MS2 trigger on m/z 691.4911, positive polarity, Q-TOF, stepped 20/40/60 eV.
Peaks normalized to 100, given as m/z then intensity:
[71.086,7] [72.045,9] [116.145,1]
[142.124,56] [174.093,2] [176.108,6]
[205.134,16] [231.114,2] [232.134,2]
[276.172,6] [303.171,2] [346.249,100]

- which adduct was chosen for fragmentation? [2M+H]+
- State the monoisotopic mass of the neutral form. 345.2416
- What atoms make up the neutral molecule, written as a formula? C20H31N3O2
- Key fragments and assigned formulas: 346.249 C20H32N3O2+; 205.134 C12H17N2O+; 142.124 C8H16NO+
- Substructures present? lactam; urea; benzene ring
- Resolved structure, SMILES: CCC(CC)N(CC)C(=O)NCC1CC(=O)N(C)C1c1ccccc1
